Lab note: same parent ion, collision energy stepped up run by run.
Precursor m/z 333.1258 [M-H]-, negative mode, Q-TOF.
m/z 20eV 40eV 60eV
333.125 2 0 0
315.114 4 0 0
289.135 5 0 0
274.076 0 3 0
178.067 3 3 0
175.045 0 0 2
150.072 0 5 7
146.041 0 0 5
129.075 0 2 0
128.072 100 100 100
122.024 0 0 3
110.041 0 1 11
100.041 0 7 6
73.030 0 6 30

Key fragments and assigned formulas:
128.072 C6H10NO2-, 110.041 C6H5FN-, 73.030 C3H5O2-
Provide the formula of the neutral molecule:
C17H19FN2O4
Q: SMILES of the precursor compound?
CC(C(=O)O)N(C(=O)C1CCN(c2ccc(F)cc2)C1=O)C1CC1
